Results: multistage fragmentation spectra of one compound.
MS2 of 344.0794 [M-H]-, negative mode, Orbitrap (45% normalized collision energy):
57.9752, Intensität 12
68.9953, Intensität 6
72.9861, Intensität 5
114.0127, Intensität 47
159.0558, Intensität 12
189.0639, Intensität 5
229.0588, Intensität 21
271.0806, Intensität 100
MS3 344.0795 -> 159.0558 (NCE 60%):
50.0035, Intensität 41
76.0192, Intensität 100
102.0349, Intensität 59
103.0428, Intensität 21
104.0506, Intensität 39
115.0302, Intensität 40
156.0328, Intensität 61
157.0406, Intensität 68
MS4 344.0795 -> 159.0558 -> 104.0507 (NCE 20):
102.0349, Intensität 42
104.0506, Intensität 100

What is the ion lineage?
C13H13F3N5OS- -(C4H6F3N3S)-> C9H7N2O- -(C2HNO)-> C7H6N-
1. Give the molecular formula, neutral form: C13H14F3N5OS
2. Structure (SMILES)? Cc1nnc(NC(=O)Cn2nc(C(F)(F)F)c3c2CCCC3)s1
